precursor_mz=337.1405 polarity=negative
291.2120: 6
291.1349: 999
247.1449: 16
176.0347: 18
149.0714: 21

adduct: [M+HCOO]-
neutral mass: 292.1423
candidate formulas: C15H20N2O4 (0.0 ppm), C8H20N8O2S (-2.4 ppm), C16H16N6 (-4.6 ppm); 11 CHNOPSFCl formulas within 5 ppm
formula: C15H20N2O4
fragments: 291.1349 C15H19N2O4-
rdbe: 7
groups: carboxylic acid; urea; benzene ring
smiles: CC1CC(NC(=O)NCc2cccc(C(=O)O)c2)C(C)O1
instrument: Orbitrap ID-X
collision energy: NCE 20
